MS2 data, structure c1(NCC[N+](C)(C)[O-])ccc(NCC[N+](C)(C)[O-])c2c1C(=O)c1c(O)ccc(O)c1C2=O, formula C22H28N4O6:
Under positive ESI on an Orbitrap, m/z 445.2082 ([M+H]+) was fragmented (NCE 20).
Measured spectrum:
dominant [over 30%]	58.065
intermediate [5 to 30%]	384.157, 72.081, 367.154, 323.103
